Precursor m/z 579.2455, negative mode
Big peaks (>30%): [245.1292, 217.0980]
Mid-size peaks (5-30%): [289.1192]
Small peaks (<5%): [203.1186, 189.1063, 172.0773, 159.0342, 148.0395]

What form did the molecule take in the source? [2M-H]-. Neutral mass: 290.1267. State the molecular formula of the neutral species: C15H18N2O4. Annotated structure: CCN1CCCN(C(=O)c2cccc(C(=O)O)c2)CC1=O. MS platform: Bruker timsTOF Pro 2. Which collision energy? 60 eV. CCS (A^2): 237.3.
